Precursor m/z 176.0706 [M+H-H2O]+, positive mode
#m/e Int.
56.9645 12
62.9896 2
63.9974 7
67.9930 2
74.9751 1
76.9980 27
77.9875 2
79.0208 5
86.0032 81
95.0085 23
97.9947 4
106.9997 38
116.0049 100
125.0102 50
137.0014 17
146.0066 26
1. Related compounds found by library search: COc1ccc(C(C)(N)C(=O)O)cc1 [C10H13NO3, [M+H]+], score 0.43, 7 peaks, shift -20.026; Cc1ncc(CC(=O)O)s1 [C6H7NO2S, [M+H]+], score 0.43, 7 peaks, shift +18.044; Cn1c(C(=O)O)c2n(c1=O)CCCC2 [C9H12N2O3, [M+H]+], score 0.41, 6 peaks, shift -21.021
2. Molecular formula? C10H11NO3
3. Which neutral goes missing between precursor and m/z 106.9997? C5H9
4. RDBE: 6
5. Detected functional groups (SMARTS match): carboxylic acid, pyridine
6. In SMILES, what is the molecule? Cc1cc(=O)c(C(=O)O)cn1C1CC1
7. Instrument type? Orbitrap ID-X
8. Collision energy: merged NCE 15/20/60
